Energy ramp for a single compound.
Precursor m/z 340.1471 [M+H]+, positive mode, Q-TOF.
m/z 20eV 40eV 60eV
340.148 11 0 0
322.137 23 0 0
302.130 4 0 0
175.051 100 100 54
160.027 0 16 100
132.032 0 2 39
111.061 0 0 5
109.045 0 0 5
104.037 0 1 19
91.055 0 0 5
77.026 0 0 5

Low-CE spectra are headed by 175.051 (C9H7N2O2+); high-CE spectra are headed by 160.027 (C8H4N2O2+).
- Give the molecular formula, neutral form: C16H19F2N3O3
- Best-matching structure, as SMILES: C1CC(F)(F)CCC1(O)CNC(=O)c1cnn2cccc(OC)c12
- Which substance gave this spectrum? N-[(4,4-difluoro-1-hydroxycyclohexyl)methyl]-4-methoxypyrazolo[1,5-a]pyridine-3-carboxamide
